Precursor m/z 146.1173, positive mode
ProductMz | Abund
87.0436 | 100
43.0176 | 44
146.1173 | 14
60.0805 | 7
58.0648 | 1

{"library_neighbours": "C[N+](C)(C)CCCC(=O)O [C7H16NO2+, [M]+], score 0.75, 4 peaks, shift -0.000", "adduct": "[M]+", "formula": "C7H16NO2+", "fragments": "87.0436 C4H7O2+, 60.0805 C3H10N+, 43.0176 C2H3O+", "neutral_losses": "C3H9N (trimethylamine) to 87.0436", "np_class": "Fatty acids > Fatty esters > Wax monoesters", "groups": "ester; quaternary ammonium", "smiles": "CC(=O)OCC[N+](C)(C)C", "name": "acetylcholine", "instrument": "Orbitrap ID-X", "collision_energy": "NCE 20/30/60 merged"}
